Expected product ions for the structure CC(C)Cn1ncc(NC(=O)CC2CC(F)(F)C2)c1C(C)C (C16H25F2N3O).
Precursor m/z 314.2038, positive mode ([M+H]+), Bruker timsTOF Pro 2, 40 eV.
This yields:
[258.142:999][C12H18F2N3O+] [110.035:927] [196.089:710][C9H11FN3O+] [216.095:668][C9H12F2N3O+] [152.082:580][C7H10N3O+] [82.040:434] [109.076:392][C6H9N2+] [87.060:378][C5H8F+]
Ion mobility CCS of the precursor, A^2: 181.1
